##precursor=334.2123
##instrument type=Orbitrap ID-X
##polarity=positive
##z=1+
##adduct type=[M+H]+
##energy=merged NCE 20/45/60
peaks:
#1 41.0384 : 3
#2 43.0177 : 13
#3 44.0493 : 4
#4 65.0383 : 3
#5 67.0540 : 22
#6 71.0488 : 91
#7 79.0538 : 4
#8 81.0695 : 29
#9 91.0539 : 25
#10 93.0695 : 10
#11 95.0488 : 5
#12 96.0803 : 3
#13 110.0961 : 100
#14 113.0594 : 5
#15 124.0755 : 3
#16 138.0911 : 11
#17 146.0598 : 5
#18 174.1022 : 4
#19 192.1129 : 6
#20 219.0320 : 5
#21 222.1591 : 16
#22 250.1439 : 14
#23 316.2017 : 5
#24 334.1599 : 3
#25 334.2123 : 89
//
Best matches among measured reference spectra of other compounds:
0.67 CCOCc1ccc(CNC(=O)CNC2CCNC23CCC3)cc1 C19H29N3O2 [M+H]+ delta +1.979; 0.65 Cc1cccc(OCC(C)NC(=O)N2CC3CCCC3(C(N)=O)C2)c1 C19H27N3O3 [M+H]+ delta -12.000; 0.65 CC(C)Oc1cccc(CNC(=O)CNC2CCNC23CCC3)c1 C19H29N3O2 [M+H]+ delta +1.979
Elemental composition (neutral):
C18H27N3O3
Output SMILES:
CC(C)c1noc(C23CCCC2CN(CC2(CC(=O)O)CC2)C3)n1
